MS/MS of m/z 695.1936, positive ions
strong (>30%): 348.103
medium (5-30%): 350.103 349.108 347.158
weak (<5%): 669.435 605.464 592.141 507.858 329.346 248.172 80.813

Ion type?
[2M+H]+
Which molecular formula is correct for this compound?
C16H17N3O4S
Instrument:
Bruker timsTOF Pro 2
Collision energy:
20 eV
CCS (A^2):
240.1
